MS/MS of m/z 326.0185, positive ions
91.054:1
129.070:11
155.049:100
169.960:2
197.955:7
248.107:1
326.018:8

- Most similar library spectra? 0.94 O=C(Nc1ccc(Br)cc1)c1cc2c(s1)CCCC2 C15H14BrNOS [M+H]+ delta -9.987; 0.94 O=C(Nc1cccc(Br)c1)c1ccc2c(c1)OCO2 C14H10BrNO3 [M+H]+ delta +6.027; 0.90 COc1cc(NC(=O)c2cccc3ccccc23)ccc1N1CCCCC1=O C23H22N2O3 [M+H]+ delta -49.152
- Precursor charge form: [M+H]+
- Chemical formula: C17H12BrNO
- What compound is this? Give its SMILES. O=C(Nc1ccccc1Br)c1cccc2ccccc12
- Name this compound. N-(2-bromophenyl)naphthalene-1-carboxamide
- MS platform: Orbitrap ID-X
- Energy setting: 30% (normalized)
